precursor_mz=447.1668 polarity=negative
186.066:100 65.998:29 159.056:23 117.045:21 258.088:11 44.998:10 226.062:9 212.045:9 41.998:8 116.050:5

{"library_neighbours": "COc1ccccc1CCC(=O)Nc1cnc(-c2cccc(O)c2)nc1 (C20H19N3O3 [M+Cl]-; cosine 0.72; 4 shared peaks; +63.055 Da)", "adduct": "[M+HCOO]-", "neutral_mass": "402.1692", "candidate_formulas": "C17H29F3O5S (-0.5 ppm), C23H22N4O3 (-1.5 ppm), C11H25F2N8O4P (-4.6 ppm); 62 CHNOPSFCl formulas within 5 ppm", "formula": "C23H22N4O3", "diagnostic_ions": "41.998 = cyanate", "smiles": "CCOC(=O)c1nn(-c2ccccc2)c(=O)cc1NCCc1c[nH]c2ccccc12", "instrument": "Orbitrap ID-X", "collision_energy": "NCE 60"}
